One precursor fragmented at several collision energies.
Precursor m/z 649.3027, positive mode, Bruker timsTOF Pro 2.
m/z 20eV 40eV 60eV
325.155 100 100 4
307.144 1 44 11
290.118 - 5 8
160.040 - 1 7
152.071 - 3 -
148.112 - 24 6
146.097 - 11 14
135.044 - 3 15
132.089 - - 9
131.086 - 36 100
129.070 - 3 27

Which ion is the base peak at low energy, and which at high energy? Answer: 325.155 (C19H21N2O3+) and 131.086 (C10H11+), respectively.
Question: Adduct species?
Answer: [2M+H]+
Question: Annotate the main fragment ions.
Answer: 325.155 C19H21N2O3+, 307.144 C19H19N2O2+, 148.112 C10H14N+, 146.097 C10H12N+, 135.044 C8H7O2+, 131.086 C10H11+, 129.070 C10H9+
Question: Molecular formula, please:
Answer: C19H20N2O3
Question: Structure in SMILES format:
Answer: O=C(NCc1cccc(C(=O)O)c1)NCC1CCc2ccccc21
